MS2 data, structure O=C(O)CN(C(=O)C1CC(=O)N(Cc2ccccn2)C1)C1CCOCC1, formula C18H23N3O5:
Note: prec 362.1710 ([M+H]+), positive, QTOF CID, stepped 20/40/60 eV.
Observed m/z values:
	(92.0502,26%) = C6H6N+
	(121.0770,24%) = C7H9N2+
	(147.0926,2%) = C9H11N2+
	(175.0875,4%) = C10H11N2O+
	(203.0825,26%) = C11H11N2O2+
	(221.0927,100%) = C11H13N2O3+
	(362.1712,80%) = C18H24N3O5+
